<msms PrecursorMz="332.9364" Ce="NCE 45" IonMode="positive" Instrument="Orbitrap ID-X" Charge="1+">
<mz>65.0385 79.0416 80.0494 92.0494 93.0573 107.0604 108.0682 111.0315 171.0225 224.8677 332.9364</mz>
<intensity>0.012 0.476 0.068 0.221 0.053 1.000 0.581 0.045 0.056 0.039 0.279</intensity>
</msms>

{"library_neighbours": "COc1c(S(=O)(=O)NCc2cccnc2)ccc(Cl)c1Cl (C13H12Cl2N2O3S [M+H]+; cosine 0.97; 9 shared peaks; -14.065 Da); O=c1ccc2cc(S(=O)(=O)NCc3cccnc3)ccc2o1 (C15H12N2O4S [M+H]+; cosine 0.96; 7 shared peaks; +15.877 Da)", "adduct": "[M+H]+", "formula": "C10H9BrN2O2S2", "groups": "sulfonamide, pyridine, thiophene, aryl bromide", "smiles": "O=S(=O)(NCc1cccnc1)c1ccc(Br)s1", "name": "5-bromo-N-(3-pyridinylmethyl)-2-thiophenesulfonamide"}
